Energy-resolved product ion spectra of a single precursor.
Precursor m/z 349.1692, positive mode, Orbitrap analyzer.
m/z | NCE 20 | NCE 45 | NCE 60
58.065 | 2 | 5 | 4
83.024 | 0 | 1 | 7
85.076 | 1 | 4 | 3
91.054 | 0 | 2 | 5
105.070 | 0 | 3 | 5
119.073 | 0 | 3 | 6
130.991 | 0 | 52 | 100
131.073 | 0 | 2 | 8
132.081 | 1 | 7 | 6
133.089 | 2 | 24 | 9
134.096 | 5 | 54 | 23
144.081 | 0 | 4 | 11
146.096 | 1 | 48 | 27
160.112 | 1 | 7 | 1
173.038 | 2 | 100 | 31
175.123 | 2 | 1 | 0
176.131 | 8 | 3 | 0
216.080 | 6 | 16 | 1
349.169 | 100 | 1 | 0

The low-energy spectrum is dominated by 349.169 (C17H25N4O2S+), the high-energy spectrum by 130.991 (C3H3N2O2S+).
Adduct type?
[M+H]+
Can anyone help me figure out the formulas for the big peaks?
216.080 C8H14N3O2S+; 173.038 C6H9N2O2S+; 146.096 C10H12N+; 144.081 C10H10N+; 134.096 C9H12N+; 133.089 C9H11N+; 130.991 C3H3N2O2S+
Deduce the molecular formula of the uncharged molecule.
C17H24N4O2S
Proposed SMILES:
CC(C)n1cc(S(=O)(=O)N2CCN(C)CC2c2ccccc2)cn1
